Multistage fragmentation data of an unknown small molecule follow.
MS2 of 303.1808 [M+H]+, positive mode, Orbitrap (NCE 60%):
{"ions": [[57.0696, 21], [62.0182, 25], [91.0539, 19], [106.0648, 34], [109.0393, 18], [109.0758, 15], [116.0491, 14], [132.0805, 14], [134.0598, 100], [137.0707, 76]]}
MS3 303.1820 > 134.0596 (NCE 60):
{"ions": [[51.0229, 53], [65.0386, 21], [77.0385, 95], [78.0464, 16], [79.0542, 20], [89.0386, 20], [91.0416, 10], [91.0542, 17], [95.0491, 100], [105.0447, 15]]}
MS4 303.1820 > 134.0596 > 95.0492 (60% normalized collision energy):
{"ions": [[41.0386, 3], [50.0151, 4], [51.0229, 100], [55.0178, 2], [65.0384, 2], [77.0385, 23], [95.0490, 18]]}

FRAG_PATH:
C16H23N4O2+ -(C8H15N3O)-> C8H8NO+ -(C2HN)-> C6H7O+
Question: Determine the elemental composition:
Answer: C16H22N4O2
Question: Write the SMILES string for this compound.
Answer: CNc1ccccc1C(=O)N1CCC(N2CCNC2=O)CC1
